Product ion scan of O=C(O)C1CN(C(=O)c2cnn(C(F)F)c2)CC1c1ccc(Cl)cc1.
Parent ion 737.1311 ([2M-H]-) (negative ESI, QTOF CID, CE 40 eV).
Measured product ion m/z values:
368.062 1.00 (C16H13ClF2N3O3-) | 160.033 0.17 (C5H4F2N3O-) | 151.032 0.06 (C9H8Cl-)
CCS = 258.2
